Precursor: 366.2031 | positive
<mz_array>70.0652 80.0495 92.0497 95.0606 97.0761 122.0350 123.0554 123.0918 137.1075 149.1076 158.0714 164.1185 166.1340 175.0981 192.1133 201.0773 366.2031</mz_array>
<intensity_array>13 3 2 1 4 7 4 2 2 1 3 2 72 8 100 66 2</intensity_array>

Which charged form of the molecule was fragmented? [M+H]+
Which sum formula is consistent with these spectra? C19H23N7O
Product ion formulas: 201.0773 C10H9N4O+; 192.1133 C10H14N3O+; 166.1340 C9H16N3+
Molecular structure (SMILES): C(c1ccncc1)n1ccc(NC(=O)N2CCCC(c3ccnn3C)C2)n1
Instrument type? Orbitrap ID-X
Energy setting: 30% (normalized)
